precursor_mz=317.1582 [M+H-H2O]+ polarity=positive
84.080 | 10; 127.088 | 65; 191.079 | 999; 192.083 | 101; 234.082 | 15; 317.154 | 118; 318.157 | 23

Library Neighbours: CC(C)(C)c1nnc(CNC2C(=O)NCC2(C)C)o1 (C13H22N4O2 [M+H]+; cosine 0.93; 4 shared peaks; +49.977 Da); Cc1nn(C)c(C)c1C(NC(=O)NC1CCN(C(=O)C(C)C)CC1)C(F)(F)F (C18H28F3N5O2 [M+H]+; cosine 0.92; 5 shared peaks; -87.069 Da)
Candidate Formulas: C14H21F3N4O2 (-0.5 ppm), C11H22N6O6 (+4.2 ppm), C12H20F6N4 (+6.8 ppm), C12H23FN6O2S (+8.3 ppm); 37 CHNOPSFCl formulas within 10 ppm
Formula: C14H21F3N4O2
Precursor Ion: C14H20F3N4O+
Fragments: 191.079 C8H10F3N2+; 127.088 C6H11N2O+
Smiles: Cc1nn(C)c(C)c1C(NC(=O)NCC1(CO)CC1)C(F)(F)F
Instrument: Bruker timsTOF Pro 2
Collision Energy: 20 eV
Ccs: 168.2
